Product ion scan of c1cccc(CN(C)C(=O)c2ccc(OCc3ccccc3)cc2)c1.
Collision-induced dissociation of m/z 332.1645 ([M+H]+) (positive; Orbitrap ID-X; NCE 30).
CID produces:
**medium (5-30%)** 211.0754 [C14H11O2+], 332.1644 [C22H22NO2+], 224.1072 [C15H14NO+]
**tall (30-100%)** 91.0540 [C7H7+]
